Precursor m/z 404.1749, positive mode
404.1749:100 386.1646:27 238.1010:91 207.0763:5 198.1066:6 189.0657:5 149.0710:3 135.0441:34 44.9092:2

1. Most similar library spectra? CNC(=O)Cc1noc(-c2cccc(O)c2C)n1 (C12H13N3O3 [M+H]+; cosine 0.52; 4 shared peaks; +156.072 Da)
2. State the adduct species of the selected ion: [M+H]+
3. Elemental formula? C19H25N5O3S
4. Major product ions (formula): 386.1646 C19H24N5O2S+; 238.1010 C11H16N3OS+; 135.0441 C8H7O2+
5. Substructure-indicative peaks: 135.0441 = methylenedioxybenzyl or methoxybenzoyl
6. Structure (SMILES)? COc1ccc(C(=O)NNC(=O)CSc2nnc(C3CCCCC3)n2C)cc1
7. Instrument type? Orbitrap ID-X
8. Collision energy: NCE 20%
